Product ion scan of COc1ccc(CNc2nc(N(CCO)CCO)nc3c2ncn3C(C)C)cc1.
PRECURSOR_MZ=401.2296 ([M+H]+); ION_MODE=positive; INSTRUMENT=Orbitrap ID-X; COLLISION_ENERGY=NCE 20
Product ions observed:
- 121.0646 (100),
- 293.1726 (29),
- 401.2296 (98)
